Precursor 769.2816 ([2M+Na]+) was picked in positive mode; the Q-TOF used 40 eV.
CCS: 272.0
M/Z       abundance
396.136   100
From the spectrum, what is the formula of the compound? C19H23N3O3S. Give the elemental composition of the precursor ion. C38H46N6NaO6S2+.
